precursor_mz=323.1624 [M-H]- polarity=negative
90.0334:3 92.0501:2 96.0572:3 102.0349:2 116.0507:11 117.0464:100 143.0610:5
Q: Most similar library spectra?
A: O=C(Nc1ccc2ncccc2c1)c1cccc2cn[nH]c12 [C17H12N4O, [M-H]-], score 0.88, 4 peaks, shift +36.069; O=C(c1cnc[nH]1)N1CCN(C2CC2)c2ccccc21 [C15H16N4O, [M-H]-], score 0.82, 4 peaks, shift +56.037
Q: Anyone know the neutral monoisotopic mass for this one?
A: 324.1699
Q: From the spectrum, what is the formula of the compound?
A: C17H20N6O
Q: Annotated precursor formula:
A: C17H19N6O-
Q: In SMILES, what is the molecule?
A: N1(c2ccccc2C#N)CCCN(C(=O)NCc2cc[nH]n2)CC1
Q: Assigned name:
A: 4-(2-cyanophenyl)-N-[(1H-pyrazol-3-yl)methyl]-1,4-diazepane-1-carboxamide
Q: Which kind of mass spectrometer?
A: Bruker timsTOF Pro 2
Q: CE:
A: 60 eV
Q: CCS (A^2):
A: 184.4
